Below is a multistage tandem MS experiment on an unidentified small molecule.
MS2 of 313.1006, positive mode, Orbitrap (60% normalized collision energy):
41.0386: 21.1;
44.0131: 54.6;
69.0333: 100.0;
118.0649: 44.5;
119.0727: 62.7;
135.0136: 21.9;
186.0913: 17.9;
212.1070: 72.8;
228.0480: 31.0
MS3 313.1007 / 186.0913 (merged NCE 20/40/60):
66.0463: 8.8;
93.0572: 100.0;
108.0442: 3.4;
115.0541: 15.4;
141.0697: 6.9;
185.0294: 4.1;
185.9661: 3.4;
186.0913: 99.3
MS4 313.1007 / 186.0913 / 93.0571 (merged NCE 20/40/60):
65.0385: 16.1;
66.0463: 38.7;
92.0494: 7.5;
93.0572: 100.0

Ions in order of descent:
C17H17N2O2S+, minus C5H5NOS gives C12H12NO+, minus C6H5O gives C6H7N+
{"adduct": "[M+H]+", "formula": "C17H16N2O2S", "name": "6-methyl-1-(4-phenoxyphenyl)-2-thioxotetrahydro-4(1H)-pyrimidinone", "smiles": "CC1CC(=O)NC(=S)N1c1ccc(Oc2ccccc2)cc1"}
